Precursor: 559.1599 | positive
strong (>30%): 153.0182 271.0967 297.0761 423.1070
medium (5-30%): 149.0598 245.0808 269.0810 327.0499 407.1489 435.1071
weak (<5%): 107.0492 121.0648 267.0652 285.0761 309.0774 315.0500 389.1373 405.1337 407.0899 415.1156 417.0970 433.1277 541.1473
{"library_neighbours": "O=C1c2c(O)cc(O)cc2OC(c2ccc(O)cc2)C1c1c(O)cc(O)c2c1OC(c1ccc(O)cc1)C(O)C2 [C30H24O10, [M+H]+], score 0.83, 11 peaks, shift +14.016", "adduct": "[M+H]+", "neutral_mass": "558.1526", "formula": "C31H26O10", "diagnostic_ions": "107.0492 = hydroxybenzyl", "smiles": "COc1ccc(C2Oc3cc(O)cc(O)c3C(=O)C2c2c(O)cc3c(c2O)CC(O)C(c2ccc(O)cc2)O3)cc1", "instrument": "Orbitrap ID-X", "collision_energy": "20% (normalized)"}
